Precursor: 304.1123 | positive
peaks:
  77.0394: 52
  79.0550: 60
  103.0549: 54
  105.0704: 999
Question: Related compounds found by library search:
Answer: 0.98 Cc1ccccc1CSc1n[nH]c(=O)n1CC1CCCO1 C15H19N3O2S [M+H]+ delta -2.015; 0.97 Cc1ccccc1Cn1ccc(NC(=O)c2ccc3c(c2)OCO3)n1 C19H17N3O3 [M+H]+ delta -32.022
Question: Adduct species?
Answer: [M+H]+
Question: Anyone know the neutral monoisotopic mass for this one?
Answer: 303.1041
Question: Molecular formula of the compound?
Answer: C15H17N3O2S
Question: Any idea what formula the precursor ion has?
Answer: C15H18N3O2S+
Question: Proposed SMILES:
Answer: Cc1ccc(CSc2nnc(CN3CCCC3=O)o2)cc1
Question: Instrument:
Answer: Bruker timsTOF Pro 2
Question: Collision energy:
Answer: 40 eV
Question: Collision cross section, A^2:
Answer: 173.5
